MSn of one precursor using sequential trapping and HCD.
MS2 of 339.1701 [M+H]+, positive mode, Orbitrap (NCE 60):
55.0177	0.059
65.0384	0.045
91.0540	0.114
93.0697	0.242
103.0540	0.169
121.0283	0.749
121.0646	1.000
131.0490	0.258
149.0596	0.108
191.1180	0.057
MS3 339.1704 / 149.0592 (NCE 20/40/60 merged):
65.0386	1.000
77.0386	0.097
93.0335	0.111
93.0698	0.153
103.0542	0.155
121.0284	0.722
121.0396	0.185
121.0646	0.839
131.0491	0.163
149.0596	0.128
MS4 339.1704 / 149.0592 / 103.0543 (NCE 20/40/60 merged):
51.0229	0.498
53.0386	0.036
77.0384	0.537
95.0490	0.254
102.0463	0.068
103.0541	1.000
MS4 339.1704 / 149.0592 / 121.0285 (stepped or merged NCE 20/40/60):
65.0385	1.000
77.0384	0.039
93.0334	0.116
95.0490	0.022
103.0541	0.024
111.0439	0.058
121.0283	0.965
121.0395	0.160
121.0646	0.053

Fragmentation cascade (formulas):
C20H23N2O3+, minus C11H14N2O gives C9H9O2+, minus CH2O2 gives C8H7+
C20H23N2O3+, minus C11H14N2O gives C9H9O2+, minus C2H4 gives C7H5O2+
- Suggest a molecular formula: C20H22N2O3
- Compound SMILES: CCOc1ccccc1C(=O)Nc1ccc(C)c(N2CCCC2=O)c1
